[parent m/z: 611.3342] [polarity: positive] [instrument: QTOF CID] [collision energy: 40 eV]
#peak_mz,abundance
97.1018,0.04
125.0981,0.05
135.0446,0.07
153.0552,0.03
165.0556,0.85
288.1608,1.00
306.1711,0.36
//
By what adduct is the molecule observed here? [2M+H]+. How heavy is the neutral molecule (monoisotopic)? 305.1627. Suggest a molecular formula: C17H23NO4. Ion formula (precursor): C34H47N2O8+. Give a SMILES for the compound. COc1ccc(CNC(=O)C2CCCC(C)C2)cc1C(=O)O. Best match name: 2-methoxy-5-{[(3-methylcyclohexyl)formamido]methyl}benzoic acid.
